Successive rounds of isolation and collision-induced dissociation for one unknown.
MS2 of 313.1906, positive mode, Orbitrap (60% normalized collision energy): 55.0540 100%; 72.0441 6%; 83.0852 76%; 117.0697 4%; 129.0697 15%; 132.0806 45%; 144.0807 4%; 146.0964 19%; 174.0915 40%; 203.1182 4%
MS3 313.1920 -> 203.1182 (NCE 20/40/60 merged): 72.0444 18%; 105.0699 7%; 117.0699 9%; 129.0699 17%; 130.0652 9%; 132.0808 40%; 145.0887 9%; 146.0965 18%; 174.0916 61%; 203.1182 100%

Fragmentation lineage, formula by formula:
C19H25N2O2+ -(C7H10O)-> C12H15N2O+
Adduct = [M+H]+
Formula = C19H24N2O2
Class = Organoheterocyclic compounds / Tetrahydroisoquinolines
Smiles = O=C1CN(C(=O)C2CCCCC2)CC2c3ccccc3CCN12
Name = Praziquantel
